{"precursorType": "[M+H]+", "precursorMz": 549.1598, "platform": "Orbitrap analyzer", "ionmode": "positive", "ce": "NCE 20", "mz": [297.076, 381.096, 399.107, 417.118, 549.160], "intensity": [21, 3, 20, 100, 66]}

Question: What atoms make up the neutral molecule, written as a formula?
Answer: C26H28O13
Question: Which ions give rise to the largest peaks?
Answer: 417.118 C21H21O9+, 399.107 C21H19O8+, 381.096 C21H17O7+, 297.076 C17H13O5+
Question: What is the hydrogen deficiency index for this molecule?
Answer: 13
Question: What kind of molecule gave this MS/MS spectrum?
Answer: Phenylpropanoids and polyketides / Isoflavonoids
Question: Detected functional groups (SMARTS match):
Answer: phenol, alcohol, glycoside, benzene ring
Question: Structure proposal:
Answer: O=c1c(-c2ccc(O)cc2)coc2c(C3OC(COC4OCC(O)C(O)C4O)C(O)C(O)C3O)c(O)ccc12
Question: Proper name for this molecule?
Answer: Puerarin 6''-O-xyloside
Question: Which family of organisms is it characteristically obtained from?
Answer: Fabaceae
